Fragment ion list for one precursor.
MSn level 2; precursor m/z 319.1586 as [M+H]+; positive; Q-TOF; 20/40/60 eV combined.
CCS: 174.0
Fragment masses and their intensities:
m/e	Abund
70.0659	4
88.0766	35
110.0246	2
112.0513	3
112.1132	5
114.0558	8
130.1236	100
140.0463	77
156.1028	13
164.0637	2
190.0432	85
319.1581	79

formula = C13H20F2N4O3
smiles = CC1CCN(C(=O)Nc2cc(OC(F)F)n(C)n2)CC(C)O1
